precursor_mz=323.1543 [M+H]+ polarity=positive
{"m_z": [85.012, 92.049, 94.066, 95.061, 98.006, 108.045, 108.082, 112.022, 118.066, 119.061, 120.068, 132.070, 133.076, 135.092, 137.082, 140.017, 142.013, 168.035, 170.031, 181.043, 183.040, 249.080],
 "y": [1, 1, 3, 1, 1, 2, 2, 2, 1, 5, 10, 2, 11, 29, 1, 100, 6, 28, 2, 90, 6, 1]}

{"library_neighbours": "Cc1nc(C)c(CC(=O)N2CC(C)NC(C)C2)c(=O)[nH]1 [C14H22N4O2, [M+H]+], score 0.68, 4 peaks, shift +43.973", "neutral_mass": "322.1463", "formula": "C15H22N4O2S", "smiles": "CN(CCn1cccn1)c1ccc(S(=O)(=O)C(C)(C)C)nc1", "instrument": "Bruker timsTOF Pro 2", "collision_energy": "40 eV", "ccs": "172.7"}
